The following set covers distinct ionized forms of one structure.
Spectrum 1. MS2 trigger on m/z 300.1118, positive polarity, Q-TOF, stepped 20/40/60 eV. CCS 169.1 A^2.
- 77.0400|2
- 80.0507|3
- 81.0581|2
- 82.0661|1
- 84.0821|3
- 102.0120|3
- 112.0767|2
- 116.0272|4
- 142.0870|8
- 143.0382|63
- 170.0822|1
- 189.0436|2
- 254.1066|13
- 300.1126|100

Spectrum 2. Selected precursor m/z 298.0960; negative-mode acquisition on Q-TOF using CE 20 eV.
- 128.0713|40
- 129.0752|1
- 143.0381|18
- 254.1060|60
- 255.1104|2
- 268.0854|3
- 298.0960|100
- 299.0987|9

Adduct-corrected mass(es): 299.1045 from 300.1118 as [M+H]+, 299.1033 from 298.0960 as [M-H]-.
Question: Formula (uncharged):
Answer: C13H18ClN3O3
Question: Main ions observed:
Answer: from the [M-H]- precursor, 268.0854 C12H15ClN3O2-; 254.1060 C12H17ClN3O-; 143.0381 C6H8ClN2-; 128.0713 C6H10NO2-
Question: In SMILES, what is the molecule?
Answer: Cc1nn(CC(=O)N2CCC(C)(C(=O)O)C2)c(C)c1Cl
